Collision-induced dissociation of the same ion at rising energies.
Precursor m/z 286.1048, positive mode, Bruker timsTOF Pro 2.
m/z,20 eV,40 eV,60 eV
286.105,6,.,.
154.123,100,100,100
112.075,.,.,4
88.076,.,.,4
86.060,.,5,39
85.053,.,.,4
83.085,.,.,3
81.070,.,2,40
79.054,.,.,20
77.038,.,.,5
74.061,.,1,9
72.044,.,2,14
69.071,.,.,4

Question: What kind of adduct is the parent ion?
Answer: [M+H]+
Question: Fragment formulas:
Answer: 154.123 C9H16NO+, 86.060 C4H8NO+, 81.070 C6H9+, 79.054 C6H7+, 72.044 C3H6NO+
Question: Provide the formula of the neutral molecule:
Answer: C12H19N3OS2
Question: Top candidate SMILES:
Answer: n1nc(CN2CCOC3CCCCC32)sc1SC
